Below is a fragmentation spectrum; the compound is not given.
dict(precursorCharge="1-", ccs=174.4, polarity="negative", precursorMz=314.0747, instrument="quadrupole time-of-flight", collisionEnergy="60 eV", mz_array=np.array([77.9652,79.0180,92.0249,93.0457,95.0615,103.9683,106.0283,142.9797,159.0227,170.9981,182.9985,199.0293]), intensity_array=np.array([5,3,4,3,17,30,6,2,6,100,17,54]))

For [M-H]- the neutral molecule weighs 314.0747 + 1.0073 = 315.0820.
Q: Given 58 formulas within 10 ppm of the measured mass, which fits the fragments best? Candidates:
C11H17N5O2S2 -1.2 ppm, 100%
C13H18ClN3O2S +3.7 ppm, 100%
C12H18N3O3PS +4.2 ppm, 100%
Result: C11H17N5O2S2 (-1.2 ppm, RDBE 6). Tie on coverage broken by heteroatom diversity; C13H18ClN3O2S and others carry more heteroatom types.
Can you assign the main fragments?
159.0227 C5H7N2O2S-, loss of C6H9N3S
95.0615 C5H7N2-, loss of C6H9N3O2S2
77.9652 NO2S-, loss of C11H16N4S
Annotation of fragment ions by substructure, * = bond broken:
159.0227 *S(=O)(=O)c1cnn(CC)c1
95.0615 *c1cnn(CC)c1
77.9652 *NS(*)(=O)=O
We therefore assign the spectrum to CCn1cc(S(=O)(=O)Nc2nnc(C(C)(C)C)s2)cn1, a compound of formula C11H17N5O2S2.
